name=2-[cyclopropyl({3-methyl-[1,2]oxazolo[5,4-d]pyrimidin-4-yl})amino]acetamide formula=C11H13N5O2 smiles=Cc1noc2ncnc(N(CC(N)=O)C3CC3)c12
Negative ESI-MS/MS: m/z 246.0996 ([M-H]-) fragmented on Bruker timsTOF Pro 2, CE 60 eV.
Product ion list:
177.0430	3	C7H5N4O2-
175.0271	5	C7H3N4O2-
161.0129	14
147.0324	6	C6H3N4O-
146.0361	5	C7H4N3O-
134.0377	5	C6H4N3O-
133.0524	4	C6H5N4-
133.0252	3
122.0360	21	C5H4N3O-
121.0396	10
120.0222	5	C5H2N3O-
108.0213	5
106.0412	100	C5H4N3-
105.0337	6
95.0255	5
94.0412	24	C4H4N3-
92.0244	7	C4H2N3-
78.0346	17	C5H4N-
65.9997	4	C3NO-
